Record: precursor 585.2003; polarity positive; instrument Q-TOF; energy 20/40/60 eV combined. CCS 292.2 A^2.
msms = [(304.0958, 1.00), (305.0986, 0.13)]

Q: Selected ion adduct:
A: [2M+Na]+
Q: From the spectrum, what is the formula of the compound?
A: C17H15NO3
